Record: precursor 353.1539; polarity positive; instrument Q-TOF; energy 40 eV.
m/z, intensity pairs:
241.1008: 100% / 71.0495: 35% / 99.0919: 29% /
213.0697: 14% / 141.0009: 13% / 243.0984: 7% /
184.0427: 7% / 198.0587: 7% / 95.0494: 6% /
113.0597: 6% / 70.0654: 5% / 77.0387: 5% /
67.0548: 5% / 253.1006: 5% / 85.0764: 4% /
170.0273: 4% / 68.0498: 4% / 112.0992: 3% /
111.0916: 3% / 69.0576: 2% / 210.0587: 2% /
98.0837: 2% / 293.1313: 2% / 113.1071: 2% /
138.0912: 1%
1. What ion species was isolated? [M+H]+
2. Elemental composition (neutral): C17H24N2O4S
3. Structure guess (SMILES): O=C(O)CC1(CN2CCCN(S(=O)(=O)c3ccccc3)CC2)CC1
